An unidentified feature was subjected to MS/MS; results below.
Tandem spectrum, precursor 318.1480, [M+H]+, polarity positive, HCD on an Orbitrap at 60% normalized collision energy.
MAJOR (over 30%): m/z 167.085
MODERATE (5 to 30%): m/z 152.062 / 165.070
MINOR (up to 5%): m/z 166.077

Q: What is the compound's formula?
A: C21H19NO2
Q: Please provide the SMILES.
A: O=C(O)c1ccc(CNCc2ccc(-c3ccccc3)cc2)cc1
